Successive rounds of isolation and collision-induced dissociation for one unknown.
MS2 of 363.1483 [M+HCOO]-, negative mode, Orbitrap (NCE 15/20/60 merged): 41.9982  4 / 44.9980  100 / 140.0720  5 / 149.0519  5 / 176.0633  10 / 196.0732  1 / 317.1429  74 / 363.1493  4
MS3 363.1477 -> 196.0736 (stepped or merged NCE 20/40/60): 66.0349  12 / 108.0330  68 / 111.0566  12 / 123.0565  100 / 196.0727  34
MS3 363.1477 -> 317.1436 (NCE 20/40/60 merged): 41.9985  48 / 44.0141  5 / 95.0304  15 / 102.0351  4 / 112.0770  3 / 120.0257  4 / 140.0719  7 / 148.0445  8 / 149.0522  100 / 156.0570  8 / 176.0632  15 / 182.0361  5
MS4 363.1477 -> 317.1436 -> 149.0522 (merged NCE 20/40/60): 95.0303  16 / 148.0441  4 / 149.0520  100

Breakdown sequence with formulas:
C17H20FN4O4- -(CH2O2)-> C16H18FN4O2-
Formula	C16H19FN4O2
Smiles	c1(NC(=O)NC2CCC(O)CC2)cnn(-c2ccccc2F)c1
